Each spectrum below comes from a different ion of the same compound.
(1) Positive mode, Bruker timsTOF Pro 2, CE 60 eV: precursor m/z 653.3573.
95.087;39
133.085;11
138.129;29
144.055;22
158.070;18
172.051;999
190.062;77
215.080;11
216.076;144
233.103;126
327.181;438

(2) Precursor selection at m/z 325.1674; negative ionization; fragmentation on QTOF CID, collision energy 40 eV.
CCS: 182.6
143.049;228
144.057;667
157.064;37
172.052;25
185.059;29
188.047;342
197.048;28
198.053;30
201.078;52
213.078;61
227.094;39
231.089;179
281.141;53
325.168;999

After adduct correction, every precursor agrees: 326.1750 from 653.3573 as [2M+H]+; 326.1747 from 325.1674 as [M-H]-.
{"formula": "C18H22N4O2", "fragments": "from the [2M+H]+ precursor, 327.181 C18H23N4O2+; 233.103 C11H13N4O2+; 216.076 C11H10N3O2+; 172.051 C9H6N3O+; 95.087 C7H11+", "smiles": "O=C(c1cccc(-c2ncn[nH]2)c1)N1CCOC2(CCCCC2)C1", "name": "4-[3-(1H-1,2,4-triazol-5-yl)benzoyl]-1-oxa-4-azaspiro[5.5]undecane"}
